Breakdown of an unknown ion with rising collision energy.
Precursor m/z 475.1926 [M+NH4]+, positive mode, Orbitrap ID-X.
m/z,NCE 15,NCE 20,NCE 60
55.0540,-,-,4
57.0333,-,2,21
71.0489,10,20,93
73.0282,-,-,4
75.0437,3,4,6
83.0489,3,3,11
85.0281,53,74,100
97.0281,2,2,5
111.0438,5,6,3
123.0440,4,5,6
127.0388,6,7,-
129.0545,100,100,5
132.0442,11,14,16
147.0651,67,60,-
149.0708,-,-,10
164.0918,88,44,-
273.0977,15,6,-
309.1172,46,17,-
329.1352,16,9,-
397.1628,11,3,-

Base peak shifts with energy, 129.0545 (C6H9O3+) first, then 85.0281 (C4H5O2+) at the top of the ramp.
FORMULA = C20H27NO11
CLASS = Carbohydrates and carbohydrate conjugates
SMILES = c1cc(O)ccc1C(C#N)OC1OC(CO)C(O)C(O)C1OC1OC(C)C(O)C(O)C1O
